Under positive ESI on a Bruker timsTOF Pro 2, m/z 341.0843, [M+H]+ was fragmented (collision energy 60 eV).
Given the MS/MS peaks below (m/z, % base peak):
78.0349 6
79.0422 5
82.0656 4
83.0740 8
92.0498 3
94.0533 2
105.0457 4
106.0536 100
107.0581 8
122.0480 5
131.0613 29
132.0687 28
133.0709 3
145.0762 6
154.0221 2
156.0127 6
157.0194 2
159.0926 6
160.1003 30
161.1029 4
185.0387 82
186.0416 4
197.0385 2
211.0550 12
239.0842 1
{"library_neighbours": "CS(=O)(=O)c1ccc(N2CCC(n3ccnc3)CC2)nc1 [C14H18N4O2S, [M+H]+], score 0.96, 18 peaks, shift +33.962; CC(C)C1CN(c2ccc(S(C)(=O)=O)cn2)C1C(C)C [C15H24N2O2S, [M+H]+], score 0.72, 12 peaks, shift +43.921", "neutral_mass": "340.0761", "candidate_formulas": "C17H10F2N4O2 (-0.5 ppm), C14H17ClN4O2S (+2.8 ppm), C9H17FN6O3S2 (-5.1 ppm); 106 CHNOPSFCl formulas within 10 ppm", "formula": "C14H17ClN4O2S", "smiles": "CS(=O)(=O)c1ccc(N2CCC(n3cc(Cl)cn3)CC2)nc1"}
